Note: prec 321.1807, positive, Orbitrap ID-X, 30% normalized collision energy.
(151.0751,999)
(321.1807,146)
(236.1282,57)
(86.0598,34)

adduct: [M+H]+
formula: C17H24N2O4
precursor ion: C17H25N2O4+
fragments: 236.1282 C13H18NO3+; 151.0751 C9H11O2+; 86.0598 C4H8NO+
rdbe: 7
smiles: COc1cc(CN2CCOC(C(=O)NC3CC3)C2)cc(OC)c1
